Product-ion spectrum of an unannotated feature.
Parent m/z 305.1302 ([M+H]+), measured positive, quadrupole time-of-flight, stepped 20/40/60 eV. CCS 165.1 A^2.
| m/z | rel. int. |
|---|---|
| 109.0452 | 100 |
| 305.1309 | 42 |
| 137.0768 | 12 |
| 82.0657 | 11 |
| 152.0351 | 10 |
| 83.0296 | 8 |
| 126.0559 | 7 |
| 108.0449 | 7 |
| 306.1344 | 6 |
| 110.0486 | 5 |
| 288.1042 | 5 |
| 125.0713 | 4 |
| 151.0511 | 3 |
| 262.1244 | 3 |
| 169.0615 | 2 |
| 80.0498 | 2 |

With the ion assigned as [M+H]+, the free molecule has mass 305.1302 - 1.0073 = 304.1229.
Candidates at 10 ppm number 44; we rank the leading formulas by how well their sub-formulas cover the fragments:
C16H17FN2O3 +2.0 ppm, 90%
C10H18FN6O2P +5.4 ppm, 88%
C13H18F2N2O4 -1.8 ppm, 86%
C11H18ClFN6O +4.8 ppm, 84%
C9H17FN8OS -0.3 ppm, 82%
C16H17FN2O3 (+2.0 ppm, RDBE 9) gives the best fit to the product ions.
Major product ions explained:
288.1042 C16H15FNO3+, loss of ammonia (H3N)
152.0351 C7H6NO3+, loss of C9H12FN
137.0768 C9H10F+, loss of C7H8N2O3
125.0713 C6H9N2O+, loss of C10H9FO2
109.0452 C7H6F+, loss of C9H12N2O3; fluorobenzyl
108.0449 C6H6NO+, loss of C10H12FNO2
82.0657 C5H8N+, loss of C11H10FNO3
Pretty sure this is 3-(4-fluorophenyl)propyl 4-carbamoyl-1-methyl-1H-pyrrole-2-carboxylate, C16H17FN2O3, SMILES NC(=O)c1cc(C(=O)OCCCc2ccc(F)cc2)n(C)c1.
